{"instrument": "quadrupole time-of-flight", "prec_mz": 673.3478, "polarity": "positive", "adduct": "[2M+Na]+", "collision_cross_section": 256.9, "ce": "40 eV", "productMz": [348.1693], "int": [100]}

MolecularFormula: C19H23N3O2
Fragment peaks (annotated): 348.1693 C19H23N3NaO2+
